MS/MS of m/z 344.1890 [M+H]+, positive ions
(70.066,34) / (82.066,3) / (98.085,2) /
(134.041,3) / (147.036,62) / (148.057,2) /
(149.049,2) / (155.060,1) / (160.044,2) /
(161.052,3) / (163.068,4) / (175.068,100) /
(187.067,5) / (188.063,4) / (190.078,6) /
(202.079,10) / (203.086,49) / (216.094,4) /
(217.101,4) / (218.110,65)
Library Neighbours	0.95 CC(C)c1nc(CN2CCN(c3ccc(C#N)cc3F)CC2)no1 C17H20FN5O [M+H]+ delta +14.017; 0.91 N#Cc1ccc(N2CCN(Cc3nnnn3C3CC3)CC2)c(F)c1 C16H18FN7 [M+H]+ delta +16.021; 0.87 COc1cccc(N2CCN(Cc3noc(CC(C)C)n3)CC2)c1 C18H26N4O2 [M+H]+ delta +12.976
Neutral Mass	343.1808
Candidate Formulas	C18H22FN5O (+2.6 ppm), C16H32Cl2FNO (-8.1 ppm), C12H27ClFN5O3 (+9.0 ppm), C20H25NO4 (+9.8 ppm); 36 CHNOPSFCl formulas within 10 ppm
Formula	C18H22FN5O
Fragments	218.110 C12H13FN3+; 175.068 C10H8FN2+; 147.036 C8H4FN2+
Groups	tertiary amine; aniline nitrogen; nitrile; benzene ring; piperazine; aryl fluoride
Smiles	CC(C)Cc1nc(CN2CCN(c3ccc(C#N)cc3F)CC2)no1
Instrument	Bruker timsTOF Pro 2
Collision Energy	40 eV
Ccs	193.2
